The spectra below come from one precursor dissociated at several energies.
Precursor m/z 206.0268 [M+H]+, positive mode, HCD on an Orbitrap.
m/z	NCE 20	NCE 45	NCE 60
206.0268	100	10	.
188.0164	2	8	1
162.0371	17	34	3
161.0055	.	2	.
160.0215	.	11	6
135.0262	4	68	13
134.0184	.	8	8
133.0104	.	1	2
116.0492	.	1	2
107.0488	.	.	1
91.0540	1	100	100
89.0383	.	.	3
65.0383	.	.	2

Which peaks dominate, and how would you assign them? 162.0371 C9H8NS+; 160.0215 C9H6NS+
Molecular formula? C10H7NO2S
Identify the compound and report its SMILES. O=C(O)c1ccc(-c2cscn2)cc1
